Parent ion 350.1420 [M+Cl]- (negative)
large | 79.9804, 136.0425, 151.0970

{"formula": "C13H25N5O2S", "smiles": "N(CCNS(=O)(=O)CCCC)c1cc(NCC)nc(C)n1", "instrument": "Orbitrap ID-X", "collision_energy": "NCE 60"}
